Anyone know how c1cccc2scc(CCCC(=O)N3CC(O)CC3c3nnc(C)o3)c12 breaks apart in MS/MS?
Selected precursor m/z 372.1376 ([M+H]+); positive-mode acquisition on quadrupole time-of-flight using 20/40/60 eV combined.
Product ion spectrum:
+++ (30-100%)	86.0609, 147.0268, 170.0929, 203.0532
++ (5-30%)	68.0504, 85.0407, 142.0780, 161.0422, 175.0584, 184.0344, 185.0421, 372.1386
+ (0-5%)	128.0624, 134.0189, 135.0269, 141.0706
